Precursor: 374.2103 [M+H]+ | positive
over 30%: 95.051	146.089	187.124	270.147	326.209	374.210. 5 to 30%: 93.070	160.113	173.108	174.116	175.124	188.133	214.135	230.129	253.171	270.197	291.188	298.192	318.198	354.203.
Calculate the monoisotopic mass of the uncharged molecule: 373.2026. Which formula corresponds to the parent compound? C18H24FN7O. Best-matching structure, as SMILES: O=C(NCC12CCCC1CN(c1ccc3nnnn3n1)C2)C1(F)CCCC1. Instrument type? Bruker timsTOF Pro 2. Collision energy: 40 eV. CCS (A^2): 190.2.
